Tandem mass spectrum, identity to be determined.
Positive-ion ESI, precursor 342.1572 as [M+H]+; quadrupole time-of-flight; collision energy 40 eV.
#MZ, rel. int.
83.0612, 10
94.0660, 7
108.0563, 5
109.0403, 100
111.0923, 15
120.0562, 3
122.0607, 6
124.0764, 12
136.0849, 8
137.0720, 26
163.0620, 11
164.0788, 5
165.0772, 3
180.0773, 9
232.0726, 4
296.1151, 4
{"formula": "C17H19N5O3", "smiles": "CCn1nc(C)cc1-c1nc(CC(=O)Nc2ccccc2OC)no1", "name": "2-[5-(1-ethyl-3-methyl-1H-pyrazol-5-yl)-1,2,4-oxadiazol-3-yl]-N-(2-methoxyphenyl)acetamide"}
